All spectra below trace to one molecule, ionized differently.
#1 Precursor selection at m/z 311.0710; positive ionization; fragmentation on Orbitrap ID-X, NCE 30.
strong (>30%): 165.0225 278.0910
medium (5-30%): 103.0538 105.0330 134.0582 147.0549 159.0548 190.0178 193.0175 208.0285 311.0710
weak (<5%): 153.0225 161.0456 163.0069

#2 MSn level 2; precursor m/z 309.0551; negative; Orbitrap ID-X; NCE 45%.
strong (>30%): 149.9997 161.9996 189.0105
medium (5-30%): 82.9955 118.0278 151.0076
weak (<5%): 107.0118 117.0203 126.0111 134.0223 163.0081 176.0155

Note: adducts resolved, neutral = 310.0637 from 311.0710 as [M+H]+, 310.0624 from 309.0551 as [M-H]-.
- Elemental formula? C14H10N6OS
- Main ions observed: from the [M+H]+ precursor, 165.0225 C6H5N4S+, 163.0069 C6H3N4S+, 159.0548 C9H7N2O+, 153.0225 C5H5N4S+, 147.0549 C8H7N2O+
- Annotated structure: c1nc2ncnc(SCc3nnc(-c4ccccc4)o3)c2[nH]1
